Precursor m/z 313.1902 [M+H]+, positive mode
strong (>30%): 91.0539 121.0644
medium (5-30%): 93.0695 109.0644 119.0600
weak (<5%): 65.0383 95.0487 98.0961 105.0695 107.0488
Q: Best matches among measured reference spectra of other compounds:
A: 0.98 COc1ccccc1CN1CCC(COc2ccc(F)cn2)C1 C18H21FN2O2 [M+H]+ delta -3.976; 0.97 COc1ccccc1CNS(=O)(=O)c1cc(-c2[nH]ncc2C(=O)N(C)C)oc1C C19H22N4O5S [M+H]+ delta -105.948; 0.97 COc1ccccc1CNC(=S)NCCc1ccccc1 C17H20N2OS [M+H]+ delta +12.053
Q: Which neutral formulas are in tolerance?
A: C11H28N4O4S (-0.6 ppm), C9H22F2N8O2 (-1.5 ppm), C19H24N2O2 (-2.7 ppm), C10H26FN6O2P (-3.1 ppm); 13 CHNOPSFCl formulas within 5 ppm
Q: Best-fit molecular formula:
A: C19H24N2O2
Q: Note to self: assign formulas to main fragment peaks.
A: 121.0644 C8H9O+; 109.0644 C7H9O+; 91.0539 C7H7+
Q: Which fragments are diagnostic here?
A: 91.0539 = benzyl/tropylium
Q: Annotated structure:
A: COc1ccccc1CN1CCCC(COc2ccncc2)C1
Q: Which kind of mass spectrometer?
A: Orbitrap ID-X
Q: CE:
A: 60% (normalized)
